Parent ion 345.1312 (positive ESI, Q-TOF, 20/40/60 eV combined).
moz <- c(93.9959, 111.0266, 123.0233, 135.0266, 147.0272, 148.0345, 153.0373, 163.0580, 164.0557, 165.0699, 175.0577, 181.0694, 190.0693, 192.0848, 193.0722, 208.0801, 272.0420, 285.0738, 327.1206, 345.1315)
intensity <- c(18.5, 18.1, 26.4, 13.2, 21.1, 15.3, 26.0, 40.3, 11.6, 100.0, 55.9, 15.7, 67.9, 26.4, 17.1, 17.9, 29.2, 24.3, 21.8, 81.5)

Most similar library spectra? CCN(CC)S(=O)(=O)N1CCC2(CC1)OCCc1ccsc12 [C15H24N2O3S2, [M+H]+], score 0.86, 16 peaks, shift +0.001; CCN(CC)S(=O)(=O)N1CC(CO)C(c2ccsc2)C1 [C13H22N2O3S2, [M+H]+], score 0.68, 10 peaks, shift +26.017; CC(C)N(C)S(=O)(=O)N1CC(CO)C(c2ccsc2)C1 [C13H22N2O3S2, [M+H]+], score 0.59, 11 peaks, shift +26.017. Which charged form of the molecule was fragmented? [M+H]+. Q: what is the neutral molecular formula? C15H24N2O3S2. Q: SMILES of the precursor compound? CC(C)N(C)S(=O)(=O)N1CCC2(CC1)OCCc1ccsc12.
